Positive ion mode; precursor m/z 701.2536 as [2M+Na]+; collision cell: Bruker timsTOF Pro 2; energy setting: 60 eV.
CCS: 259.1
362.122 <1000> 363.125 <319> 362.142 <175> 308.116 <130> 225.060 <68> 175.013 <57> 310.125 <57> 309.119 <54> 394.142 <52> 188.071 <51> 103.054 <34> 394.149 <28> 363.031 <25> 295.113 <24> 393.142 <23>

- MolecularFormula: C17H17N5O3
- Give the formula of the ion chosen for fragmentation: C34H34N10NaO6+
- Assign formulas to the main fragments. 362.122 C17H17N5NaO3+
- Candidate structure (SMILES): c1(C(=O)OC)cc(C(=O)Nc2cnn(CC)c2)n(-c2ccccc2)n1
